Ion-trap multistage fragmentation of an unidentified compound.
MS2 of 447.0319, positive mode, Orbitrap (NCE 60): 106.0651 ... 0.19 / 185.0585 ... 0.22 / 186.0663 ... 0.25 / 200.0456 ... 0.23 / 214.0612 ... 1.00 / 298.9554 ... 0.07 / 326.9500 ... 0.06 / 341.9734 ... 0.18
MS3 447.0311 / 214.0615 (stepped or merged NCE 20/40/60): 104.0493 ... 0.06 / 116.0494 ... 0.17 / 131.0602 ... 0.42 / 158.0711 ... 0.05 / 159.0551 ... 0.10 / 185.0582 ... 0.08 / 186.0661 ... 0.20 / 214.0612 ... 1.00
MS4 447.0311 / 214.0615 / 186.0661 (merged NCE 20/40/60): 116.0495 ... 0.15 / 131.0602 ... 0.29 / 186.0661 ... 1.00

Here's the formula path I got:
C18H16IN4O2+, minus C7H8IN gives C11H8N3O2+, minus CO gives C10H8N3O+
ADDUCT: [M+H]+
FORMULA: C18H15IN4O2
SMILES: COc1cc2c(cc1I)ncc1[nH]c(=O)n(C(C)c3ccccn3)c12
NAME: (R)-7-iodo-8-methoxy-1-(1-(pyridin-2-yl)ethyl)-1H-imidazo[4,5-c]quinolin-2(3H)-one
